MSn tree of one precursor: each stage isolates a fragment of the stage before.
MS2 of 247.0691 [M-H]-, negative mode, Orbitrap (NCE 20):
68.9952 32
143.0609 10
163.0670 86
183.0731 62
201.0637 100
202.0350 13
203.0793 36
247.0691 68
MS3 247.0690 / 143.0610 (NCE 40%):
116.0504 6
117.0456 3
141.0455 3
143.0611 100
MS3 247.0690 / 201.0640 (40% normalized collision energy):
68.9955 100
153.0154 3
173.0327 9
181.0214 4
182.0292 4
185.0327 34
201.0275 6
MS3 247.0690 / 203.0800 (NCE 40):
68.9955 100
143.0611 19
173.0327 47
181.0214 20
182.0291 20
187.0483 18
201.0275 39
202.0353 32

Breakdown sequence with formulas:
C10H10F3N2O2-, minus CH3F3O2 gives C9H7N2-
C10H10F3N2O2-, minus CH2O2 gives C9H8F3N2-
C10H10F3N2O2-, minus CO2 gives C9H10F3N2-
Q: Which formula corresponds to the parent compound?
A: C10H11F3N2O2
Q: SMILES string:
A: O=C(O)Cn1nc(C(F)(F)F)c2c1CCCC2
